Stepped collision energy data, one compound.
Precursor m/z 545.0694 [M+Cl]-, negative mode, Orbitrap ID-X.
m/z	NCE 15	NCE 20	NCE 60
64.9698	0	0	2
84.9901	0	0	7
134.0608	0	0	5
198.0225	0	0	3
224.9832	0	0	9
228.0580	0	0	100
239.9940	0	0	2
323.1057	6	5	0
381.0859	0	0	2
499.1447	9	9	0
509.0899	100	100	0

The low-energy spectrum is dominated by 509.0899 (C24H21ClF3N2O3S-), the high-energy spectrum by 228.0580 (C14H11ClN-).
1. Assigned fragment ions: 509.0899 C24H21ClF3N2O3S-; 228.0580 C14H11ClN-
2. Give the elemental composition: C24H22ClF3N2O3S
3. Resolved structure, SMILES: O=S(=O)(NCCCN1c2ccccc2CCc2ccc(Cl)cc21)c1ccc(OC(F)(F)F)cc1
4. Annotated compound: RTC-5
